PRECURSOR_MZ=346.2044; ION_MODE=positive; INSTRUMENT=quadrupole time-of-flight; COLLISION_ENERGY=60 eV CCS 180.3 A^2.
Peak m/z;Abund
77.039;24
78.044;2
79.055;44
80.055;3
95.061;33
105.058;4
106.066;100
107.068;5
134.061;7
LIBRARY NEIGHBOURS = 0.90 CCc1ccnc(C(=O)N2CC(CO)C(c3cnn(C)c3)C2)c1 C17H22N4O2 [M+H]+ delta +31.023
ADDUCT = [M+H]+
NEUTRAL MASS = 345.1965
FORMULA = C18H24FN5O
FRAGMENTS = 134.061 C8H8NO+; 106.066 C7H8N+; 95.061 C5H7N2+
SMILES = C1C(F)CC(CNC(=O)c2cc[nH]c2C2CC2)N1Cc1ccnn1C
